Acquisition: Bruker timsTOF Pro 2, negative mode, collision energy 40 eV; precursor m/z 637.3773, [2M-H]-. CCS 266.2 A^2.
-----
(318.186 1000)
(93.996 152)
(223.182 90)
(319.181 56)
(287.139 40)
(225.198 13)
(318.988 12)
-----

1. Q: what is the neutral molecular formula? C14H29N3O3S
2. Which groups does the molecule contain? amide, sulfonamide
3. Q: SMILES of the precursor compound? CCC(C)(C)C1CCC(NC(=O)CNS(=O)(=O)NC)CC1
